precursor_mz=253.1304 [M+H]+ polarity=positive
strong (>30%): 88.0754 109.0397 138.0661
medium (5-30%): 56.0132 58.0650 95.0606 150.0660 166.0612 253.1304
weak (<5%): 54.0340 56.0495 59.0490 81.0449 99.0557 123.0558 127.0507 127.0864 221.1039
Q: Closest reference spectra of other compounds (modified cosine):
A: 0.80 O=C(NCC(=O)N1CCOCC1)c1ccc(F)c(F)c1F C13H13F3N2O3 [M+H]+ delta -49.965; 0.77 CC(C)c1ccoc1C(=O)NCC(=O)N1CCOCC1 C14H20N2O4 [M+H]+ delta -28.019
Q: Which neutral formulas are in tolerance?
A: C8H17FN4O4 (-1.0 ppm), C9H21N2O4P (-3.1 ppm), C11H16N4O3 (+3.5 ppm), C10H21ClN2O3 (-3.8 ppm); 5 CHNOPSFCl formulas within 5 ppm
Q: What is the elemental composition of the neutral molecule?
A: C11H16N4O3
Q: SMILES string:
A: COCCN1CN(C(=O)c2ccnn2C)CC1=O
Q: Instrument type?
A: Orbitrap ID-X
Q: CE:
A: NCE 20/30/60 merged
